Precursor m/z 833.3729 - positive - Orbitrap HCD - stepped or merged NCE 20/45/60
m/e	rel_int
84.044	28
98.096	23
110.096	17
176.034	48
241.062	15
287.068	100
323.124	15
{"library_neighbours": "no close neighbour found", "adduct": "[M+H]+", "formula": "C43H48N10O8", "fragments": "84.044 C4H6NO+", "smiles": "CC(=O)c1c(C)c2cnc(Nc3ccc(N4CCN(CCCCNC(=O)COc5cccc6c5C(=O)N(C5CCC(=O)NC5=O)C6=O)CC4)cn3)nc2n(C2CCCC2)c1=O", "name": "BSJ-03-204"}
